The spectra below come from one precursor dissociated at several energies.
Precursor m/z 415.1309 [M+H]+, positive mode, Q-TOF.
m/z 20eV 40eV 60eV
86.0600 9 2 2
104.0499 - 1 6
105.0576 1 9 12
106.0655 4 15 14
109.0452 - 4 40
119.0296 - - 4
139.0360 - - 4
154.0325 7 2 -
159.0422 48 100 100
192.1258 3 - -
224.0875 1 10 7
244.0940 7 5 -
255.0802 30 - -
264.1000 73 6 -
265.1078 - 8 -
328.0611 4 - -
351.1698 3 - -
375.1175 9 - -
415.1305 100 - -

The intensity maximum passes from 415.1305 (C19H22F3N2O3S+) at low energy to 159.0422 (C8H6F3+) at high energy.
Q: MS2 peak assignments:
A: 264.1000 C15H13F3N+, 224.0875 C15H11FN+, 159.0422 C8H6F3+, 109.0452 C7H6F+, 106.0655 C7H8N+, 105.0576 C7H7N+
Q: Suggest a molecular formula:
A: C19H21F3N2O3S
Q: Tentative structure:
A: Cc1ccc(NCc2ccccc2C(F)(F)F)cc1S(=O)(=O)N1CCOCC1
